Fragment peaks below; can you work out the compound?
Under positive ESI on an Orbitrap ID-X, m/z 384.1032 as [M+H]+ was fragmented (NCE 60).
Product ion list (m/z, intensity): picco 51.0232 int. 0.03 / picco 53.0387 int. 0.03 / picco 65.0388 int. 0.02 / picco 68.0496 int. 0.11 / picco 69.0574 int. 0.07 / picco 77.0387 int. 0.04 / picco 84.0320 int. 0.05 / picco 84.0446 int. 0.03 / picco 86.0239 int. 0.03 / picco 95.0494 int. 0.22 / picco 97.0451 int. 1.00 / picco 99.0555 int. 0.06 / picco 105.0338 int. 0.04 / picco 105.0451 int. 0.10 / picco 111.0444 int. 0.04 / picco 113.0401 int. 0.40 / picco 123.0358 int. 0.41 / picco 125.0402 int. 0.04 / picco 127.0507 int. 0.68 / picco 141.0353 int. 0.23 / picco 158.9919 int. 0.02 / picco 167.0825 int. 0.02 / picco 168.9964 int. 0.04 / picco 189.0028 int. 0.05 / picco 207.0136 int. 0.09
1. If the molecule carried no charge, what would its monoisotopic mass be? 383.0951
2. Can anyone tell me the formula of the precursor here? C16H19FN3O5S+
3. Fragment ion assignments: 127.0507 C5H7N2O2+, 113.0401 C6H6FO+, 97.0451 C6H6F+
4. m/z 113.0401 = C6H6FO+
5. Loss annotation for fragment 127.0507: C11H12FNO3S
6. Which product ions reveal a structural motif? 77.0387 = phenyl
7. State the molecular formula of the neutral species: C16H18FN3O5S
8. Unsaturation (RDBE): 9
9. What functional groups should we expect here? methoxy, sulfonamide, benzene ring, pyrrolidine, aryl fluoride
10. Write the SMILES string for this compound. COc1cncc(OC2CCN(S(=O)(=O)c3cc(F)ccc3OC)C2)n1
